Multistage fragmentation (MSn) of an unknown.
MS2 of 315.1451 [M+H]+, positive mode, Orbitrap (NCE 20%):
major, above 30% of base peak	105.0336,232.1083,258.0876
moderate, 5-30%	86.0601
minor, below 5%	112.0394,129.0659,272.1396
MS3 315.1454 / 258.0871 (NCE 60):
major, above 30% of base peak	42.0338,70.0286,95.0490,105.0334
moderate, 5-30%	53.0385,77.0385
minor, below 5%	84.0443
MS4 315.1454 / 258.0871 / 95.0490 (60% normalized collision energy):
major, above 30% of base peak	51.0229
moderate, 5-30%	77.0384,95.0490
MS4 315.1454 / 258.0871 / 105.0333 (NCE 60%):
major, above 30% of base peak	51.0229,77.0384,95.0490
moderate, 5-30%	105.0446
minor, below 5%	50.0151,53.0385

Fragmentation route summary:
C16H19N4O3+, minus C3H7N gives C13H12N3O3+
Molecular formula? C16H18N4O3. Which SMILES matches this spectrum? O=C(NC1CC1)N1CCOC(c2noc(-c3ccccc3)n2)C1.
